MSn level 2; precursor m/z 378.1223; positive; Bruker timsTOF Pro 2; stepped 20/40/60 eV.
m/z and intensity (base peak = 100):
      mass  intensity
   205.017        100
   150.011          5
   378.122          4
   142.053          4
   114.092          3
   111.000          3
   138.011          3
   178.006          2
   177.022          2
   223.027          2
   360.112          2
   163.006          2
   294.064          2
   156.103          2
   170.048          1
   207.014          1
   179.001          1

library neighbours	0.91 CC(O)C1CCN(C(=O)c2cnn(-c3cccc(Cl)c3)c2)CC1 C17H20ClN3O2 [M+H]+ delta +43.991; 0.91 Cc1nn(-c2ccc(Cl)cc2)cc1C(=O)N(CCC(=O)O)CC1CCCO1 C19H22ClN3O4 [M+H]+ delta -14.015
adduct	[M+H]+
formula	C18H20ClN3O4
precursor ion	C18H21ClN3O4+
fragments	205.017 C10H6ClN2O+, 142.053 C9H6N2+
rdbe	10
smiles	O=C(O)CCN(C(=O)c1cnn(-c2ccc(Cl)cc2)c1)C1CCOCC1
